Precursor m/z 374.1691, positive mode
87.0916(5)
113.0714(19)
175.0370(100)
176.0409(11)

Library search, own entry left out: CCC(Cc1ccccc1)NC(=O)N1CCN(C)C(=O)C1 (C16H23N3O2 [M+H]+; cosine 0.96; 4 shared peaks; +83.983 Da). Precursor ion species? [M+H]+. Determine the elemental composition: C17H22F3N3O3. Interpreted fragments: 175.0370 C8H6F3O+, 113.0714 C5H9N2O+, 87.0916 C4H11N2+. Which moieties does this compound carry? lactam, urea, benzene ring, piperazine, trifluoromethyl. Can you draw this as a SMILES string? CC(C)Oc1ccc(CNC(=O)N2CCNC(=O)C2C)c(C(F)(F)F)c1. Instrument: Bruker timsTOF Pro 2. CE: 40 eV. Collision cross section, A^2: 188.1.
